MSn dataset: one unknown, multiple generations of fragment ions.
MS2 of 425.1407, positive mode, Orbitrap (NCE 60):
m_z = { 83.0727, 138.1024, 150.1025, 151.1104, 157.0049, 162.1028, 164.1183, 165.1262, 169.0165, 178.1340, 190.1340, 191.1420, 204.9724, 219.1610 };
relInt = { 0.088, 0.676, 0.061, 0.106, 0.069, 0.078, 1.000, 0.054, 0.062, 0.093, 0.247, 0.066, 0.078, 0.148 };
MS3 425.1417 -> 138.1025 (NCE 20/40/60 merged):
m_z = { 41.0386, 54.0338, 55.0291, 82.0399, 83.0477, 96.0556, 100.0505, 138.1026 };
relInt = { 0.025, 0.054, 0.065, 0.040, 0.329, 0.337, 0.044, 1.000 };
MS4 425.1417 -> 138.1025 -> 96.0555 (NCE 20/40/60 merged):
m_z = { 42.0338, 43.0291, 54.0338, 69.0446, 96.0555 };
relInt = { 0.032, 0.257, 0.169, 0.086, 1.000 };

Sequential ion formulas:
C19H26ClN4O3S+ -(C12H14ClNO3S)-> C7H12N3+ -(C3H6)-> C4H6N3+
What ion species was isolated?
[M+H]+
Give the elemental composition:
C19H25ClN4O3S
What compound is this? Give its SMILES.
COc1ccc(S(=O)(=O)N2CCCC(c3nnc4n3CCCCC4)C2)cc1Cl
